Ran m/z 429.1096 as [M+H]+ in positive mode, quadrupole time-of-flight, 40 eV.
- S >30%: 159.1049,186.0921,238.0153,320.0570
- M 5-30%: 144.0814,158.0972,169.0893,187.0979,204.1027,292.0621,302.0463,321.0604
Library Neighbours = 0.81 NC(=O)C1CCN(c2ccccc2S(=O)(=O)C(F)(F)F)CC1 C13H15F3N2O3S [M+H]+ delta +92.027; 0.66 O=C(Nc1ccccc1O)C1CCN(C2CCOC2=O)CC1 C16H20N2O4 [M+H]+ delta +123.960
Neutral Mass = 428.1018
Formula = C19H19F3N2O4S
Precursor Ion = C19H20F3N2O4S+
Fragments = 320.0570 C13H13F3NO3S+, 302.0463 C13H11F3NO2S+, 292.0621 C12H13F3NO2S+, 238.0153 C8H7F3NO2S+
Smiles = O=C(Nc1ccc(O)cc1)C1CCN(c2ccccc2S(=O)(=O)C(F)(F)F)CC1
